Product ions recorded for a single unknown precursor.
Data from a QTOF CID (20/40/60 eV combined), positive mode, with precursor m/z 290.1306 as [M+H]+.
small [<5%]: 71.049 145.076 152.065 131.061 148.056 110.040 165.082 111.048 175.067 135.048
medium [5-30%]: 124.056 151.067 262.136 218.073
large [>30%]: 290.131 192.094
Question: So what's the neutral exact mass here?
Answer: 289.1227
Question: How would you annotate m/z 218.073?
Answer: C11H9FN3O+
Question: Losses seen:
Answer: CO (carbon monoxide) to 262.136
Question: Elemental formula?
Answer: C15H16FN3O2
Question: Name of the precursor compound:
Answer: N-[1-(2-fluorophenyl)-3-methyl-1H-pyrazol-5-yl]oxolane-2-carboxamide
Question: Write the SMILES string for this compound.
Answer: Cc1cc(NC(=O)C2CCCO2)n(-c2ccccc2F)n1
